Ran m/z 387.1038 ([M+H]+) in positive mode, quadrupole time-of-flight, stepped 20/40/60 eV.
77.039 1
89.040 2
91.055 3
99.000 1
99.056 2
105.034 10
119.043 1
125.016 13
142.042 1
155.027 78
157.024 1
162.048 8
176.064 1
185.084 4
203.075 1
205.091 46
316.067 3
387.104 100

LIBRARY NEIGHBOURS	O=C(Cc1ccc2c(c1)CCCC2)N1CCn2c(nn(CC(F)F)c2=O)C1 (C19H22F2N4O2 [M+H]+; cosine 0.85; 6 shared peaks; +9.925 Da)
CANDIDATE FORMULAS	C16H17ClF2N4O3 (+2.1 ppm), C13H23FN2O6S2 (-4.2 ppm), C15H18F4O7 (-6.1 ppm), C12H13F3N10S (-8.3 ppm); 180 CHNOPSFCl formulas within 10 ppm
FORMULA	C16H17ClF2N4O3
RDBE	9
SMILES	COc1cccc(CC(=O)N2CCn3c(nn(CC(F)F)c3=O)C2)c1Cl
